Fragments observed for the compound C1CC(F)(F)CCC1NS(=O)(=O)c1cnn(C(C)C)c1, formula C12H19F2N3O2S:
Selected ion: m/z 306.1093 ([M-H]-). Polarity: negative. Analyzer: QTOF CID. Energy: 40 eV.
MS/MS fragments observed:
high (over 30%): [109.0774 [C6H9N2-]; 214.0653 [C8H12N3O2S-]]
mid (5 to 30%): [77.9661 [NO2S-]; 112.0559 [C6H7FN-]; 132.0629 [C6H8F2N-]; 173.0385 [C6H9N2O2S-]; 188.0498 [C6H10N3O2S-]; 286.1036 [C12H17FN3O2S-]]
low (up to 5%): [67.0309; 93.0457 [C5H5N2-]; 179.0217 [C6H7F2NOS-]; 306.1105 [C12H18F2N3O2S-]]
